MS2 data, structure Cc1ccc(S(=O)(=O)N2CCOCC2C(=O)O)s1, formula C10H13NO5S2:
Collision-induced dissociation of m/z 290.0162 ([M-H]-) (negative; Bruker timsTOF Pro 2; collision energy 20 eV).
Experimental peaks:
M/Z:
202.000, 160.974, 176.968, 97.012, 290.017, 113.006
rel_int:
100, 51, 24, 19, 13, 5
ion:
C7H8NO2S2-, C5H5O2S2-, -, C5H5S-, C10H12NO5S2-, -
CCS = 161.2
